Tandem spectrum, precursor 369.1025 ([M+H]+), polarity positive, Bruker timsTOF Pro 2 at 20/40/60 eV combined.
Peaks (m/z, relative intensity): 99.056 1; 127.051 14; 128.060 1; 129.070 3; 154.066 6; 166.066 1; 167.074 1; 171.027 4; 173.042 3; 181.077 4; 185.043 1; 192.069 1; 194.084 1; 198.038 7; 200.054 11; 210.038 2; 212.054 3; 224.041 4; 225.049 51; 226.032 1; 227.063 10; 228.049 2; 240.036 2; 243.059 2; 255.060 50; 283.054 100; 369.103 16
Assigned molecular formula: C18H16N4O3S. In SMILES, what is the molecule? Cc1ccc(-c2csc3ncnc(OCC(=O)N4CCNC4=O)c23)cc1.
